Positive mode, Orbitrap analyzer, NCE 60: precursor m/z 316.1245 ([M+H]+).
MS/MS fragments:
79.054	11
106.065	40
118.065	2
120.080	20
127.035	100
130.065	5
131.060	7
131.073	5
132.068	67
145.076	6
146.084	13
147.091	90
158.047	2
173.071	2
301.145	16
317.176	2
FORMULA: C17H15F2N3O
SMILES: Cn1cc(NC(=O)NCc2c(F)cccc2F)c2ccccc21
